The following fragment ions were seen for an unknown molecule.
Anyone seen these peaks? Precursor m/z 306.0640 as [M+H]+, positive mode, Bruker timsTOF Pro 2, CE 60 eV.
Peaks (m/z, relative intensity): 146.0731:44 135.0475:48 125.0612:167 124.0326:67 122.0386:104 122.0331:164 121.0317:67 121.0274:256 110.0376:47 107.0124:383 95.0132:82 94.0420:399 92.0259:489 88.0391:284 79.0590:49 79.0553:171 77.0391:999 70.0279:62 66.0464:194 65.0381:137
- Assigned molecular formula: C11H15NO7S
- Identify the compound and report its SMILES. COc1ccc(S(=O)(=O)NC(CO)C(=O)O)cc1OC
- Molecule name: 2-(3,4-dimethoxybenzenesulfonamido)-3-hydroxypropanoic acid
